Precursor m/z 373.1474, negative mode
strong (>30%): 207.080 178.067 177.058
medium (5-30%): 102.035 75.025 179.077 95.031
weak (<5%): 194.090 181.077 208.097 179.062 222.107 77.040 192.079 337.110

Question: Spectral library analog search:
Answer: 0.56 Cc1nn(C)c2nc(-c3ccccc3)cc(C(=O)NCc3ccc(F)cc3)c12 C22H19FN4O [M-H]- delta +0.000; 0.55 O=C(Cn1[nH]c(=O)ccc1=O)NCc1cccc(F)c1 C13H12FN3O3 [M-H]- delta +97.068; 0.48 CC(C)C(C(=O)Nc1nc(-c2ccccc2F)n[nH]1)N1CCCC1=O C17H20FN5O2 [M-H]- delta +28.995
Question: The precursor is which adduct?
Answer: [M-H]-
Question: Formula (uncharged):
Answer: C22H19FN4O
Question: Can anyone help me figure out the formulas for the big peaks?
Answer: 102.035 C7H4N-, 95.031 C6H4F-
Question: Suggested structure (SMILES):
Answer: Cc1nn(C)c2nc(-c3ccccc3)cc(C(=O)NCc3ccccc3F)c12
Question: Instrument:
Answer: Bruker timsTOF Pro 2
Question: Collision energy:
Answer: 60 eV
Question: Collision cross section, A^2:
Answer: 197.0
